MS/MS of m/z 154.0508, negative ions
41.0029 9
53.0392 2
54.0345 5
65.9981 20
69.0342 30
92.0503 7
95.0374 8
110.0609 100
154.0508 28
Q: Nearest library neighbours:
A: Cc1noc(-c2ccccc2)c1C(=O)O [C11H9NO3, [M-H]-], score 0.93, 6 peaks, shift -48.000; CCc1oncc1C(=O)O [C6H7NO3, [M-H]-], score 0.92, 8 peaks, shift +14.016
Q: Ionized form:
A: [M-H]-
Q: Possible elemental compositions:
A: C5H11F2NS (+0.3 ppm), C7H9NO3 (-1.1 ppm)
Q: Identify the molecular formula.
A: C7H9NO3
Q: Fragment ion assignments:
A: 110.0609 C6H8NO-; 95.0374 C5H5NO-; 65.9981 C3NO-
Q: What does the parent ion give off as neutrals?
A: CO2 (carbon dioxide) to 110.0609
Q: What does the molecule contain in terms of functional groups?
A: carboxylic acid
Q: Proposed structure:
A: CCc1onc(C)c1C(=O)O
Q: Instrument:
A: Orbitrap ID-X
Q: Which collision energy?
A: merged NCE 15/20/60
